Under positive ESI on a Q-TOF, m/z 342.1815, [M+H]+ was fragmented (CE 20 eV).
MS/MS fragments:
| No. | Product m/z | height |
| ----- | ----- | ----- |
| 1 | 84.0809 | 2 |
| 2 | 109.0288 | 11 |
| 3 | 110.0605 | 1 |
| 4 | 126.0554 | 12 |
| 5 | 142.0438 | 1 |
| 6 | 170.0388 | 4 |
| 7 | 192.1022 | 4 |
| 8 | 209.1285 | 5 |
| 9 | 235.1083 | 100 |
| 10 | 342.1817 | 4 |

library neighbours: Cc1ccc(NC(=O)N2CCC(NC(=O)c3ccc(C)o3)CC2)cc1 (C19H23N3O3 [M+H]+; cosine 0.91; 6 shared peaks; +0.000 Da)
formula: C19H23N3O3
diagnostic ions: 84.0809 = tetrahydropyridinium (piperidine type)
smiles: Cc1ccc(NC(=O)N2CCC(NC(=O)c3occc3C)CC2)cc1
